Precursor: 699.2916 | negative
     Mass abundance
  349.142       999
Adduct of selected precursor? [2M-H]-. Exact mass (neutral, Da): 350.1491. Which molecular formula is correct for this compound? C18H18N6O2. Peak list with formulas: 349.142 C18H17N6O2-. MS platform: Bruker timsTOF Pro 2. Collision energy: 20 eV. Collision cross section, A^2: 246.3.
